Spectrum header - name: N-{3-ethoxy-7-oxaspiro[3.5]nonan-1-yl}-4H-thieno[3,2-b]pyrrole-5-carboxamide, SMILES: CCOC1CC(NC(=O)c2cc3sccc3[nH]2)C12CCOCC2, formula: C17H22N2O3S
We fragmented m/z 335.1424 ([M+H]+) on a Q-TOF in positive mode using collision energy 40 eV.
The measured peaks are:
n,M/Z,relative abundance,annotation
1,93.0701,6,C7H9+
2,95.0858,4,C7H11+
3,122.0062,16,C6H4NS+
4,123.0805,8,C8H11O+
5,124.0221,4,C6H6NS+
6,140.1075,4,C8H14NO+
7,150.0012,100,C7H4NOS+
CCS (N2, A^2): 180.5
